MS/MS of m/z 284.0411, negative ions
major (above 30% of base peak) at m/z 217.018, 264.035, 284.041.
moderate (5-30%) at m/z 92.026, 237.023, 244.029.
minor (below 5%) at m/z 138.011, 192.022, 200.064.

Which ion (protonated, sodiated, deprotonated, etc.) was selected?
[M-H]-
Chemical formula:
C12H10ClF2N3O
What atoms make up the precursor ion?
C12H9ClF2N3O-
Total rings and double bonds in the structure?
8
Groups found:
amide, benzene ring, pyrazole, aryl chloride
Report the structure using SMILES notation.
Cc1ccc(C(=O)Nc2cnn(C(F)F)c2)cc1Cl
Instrument:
Bruker timsTOF Pro 2
Energy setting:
20 eV
CCS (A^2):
161.1
